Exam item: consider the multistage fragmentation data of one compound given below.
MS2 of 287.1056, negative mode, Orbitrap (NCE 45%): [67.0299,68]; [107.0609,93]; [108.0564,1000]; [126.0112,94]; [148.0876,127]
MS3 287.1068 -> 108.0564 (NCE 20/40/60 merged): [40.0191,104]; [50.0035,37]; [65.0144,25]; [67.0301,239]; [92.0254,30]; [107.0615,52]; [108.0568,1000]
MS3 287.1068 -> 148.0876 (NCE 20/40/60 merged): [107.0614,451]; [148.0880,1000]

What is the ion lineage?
C15H16ClN4- -(C10H10ClN)-> C5H6N3-
C15H16ClN4- -(C7H6ClN)-> C8H10N3-
- Which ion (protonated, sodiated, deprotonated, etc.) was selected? [M-H]-
- Composition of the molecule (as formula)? C15H17ClN4
- SMILES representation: Cc1nccc(NC2CCN(c3ccc(Cl)cc3)C2)n1
